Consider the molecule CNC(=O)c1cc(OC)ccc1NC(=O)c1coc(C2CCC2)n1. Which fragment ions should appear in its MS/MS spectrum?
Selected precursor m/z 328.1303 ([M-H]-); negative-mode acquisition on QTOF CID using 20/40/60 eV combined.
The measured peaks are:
m/z|I
328.130|1.00
300.106|0.53
190.038|0.37
313.106|0.22
175.051|0.21
205.062|0.17
267.064|0.16
214.038|0.13
285.075|0.13
285.111|0.13
310.120|0.12
202.063|0.11
160.028|0.10
228.054|0.09
118.029|0.09
